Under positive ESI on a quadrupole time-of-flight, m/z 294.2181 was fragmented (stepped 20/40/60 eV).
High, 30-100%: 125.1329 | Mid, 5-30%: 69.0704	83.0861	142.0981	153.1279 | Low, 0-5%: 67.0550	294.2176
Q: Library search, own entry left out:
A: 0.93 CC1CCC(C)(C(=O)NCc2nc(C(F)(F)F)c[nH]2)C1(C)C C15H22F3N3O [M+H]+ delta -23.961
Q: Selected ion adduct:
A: [M+H]+
Q: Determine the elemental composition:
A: C16H27N3O2
Q: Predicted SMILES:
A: Cc1noc(C(C)N(C)C(=O)C2CC(C)CC(C)(C)C2)n1
